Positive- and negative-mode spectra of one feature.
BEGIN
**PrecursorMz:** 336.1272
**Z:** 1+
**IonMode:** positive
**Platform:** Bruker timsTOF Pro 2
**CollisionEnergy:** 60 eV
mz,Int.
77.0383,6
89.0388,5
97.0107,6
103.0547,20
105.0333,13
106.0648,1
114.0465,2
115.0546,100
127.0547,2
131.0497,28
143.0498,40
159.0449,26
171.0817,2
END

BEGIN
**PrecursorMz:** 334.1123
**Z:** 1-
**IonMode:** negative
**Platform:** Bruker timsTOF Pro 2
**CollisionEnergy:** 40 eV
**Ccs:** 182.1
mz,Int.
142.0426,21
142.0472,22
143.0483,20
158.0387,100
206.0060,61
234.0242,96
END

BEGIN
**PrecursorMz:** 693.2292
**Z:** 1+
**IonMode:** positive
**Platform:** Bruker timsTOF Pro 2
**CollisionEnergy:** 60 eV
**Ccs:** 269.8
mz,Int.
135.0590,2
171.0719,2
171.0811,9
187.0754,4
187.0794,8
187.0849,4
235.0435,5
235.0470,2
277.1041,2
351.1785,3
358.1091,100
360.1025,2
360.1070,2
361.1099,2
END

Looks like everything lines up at 335.1199 from 336.1272 as [M+H]+; 335.1196 from 334.1123 as [M-H]-; 335.1200 from 693.2292 as [2M+Na]+ neutral.
FORMULA	C17H21NO4S
FRAGMENTS	from the [M+H]+ precursor, 143.0498 C10H7O+, 115.0546 C9H7+, 77.0383 C6H5+
SMILES	CCOc1ccc(S(=O)(=O)NCC2CCCO2)c2ccccc12
